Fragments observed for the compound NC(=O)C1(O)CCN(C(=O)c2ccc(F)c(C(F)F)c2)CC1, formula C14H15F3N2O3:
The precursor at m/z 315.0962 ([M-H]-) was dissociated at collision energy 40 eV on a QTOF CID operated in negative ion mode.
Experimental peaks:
strong (>30%): 145.027 [C7H4F3-] 188.033 [C8H5F3NO-]
medium (5-30%): 230.062 [C13H9FNO2-] 250.070
weak (<5%): 176.052 180.027 [C9H4F2NO-] 181.049 270.075 [C13H11F3NO2-]
CCS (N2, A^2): 175.5
